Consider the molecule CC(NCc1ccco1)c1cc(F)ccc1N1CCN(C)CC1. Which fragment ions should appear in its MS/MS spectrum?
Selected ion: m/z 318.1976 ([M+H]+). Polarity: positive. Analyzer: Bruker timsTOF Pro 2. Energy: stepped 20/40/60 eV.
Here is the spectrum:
221.1456(100)
178.1032(20)
162.0721(10)
206.1222(8)
148.0565(8)
70.0661(7)
150.0720(7)
163.0789(6)
Collision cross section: 169.8
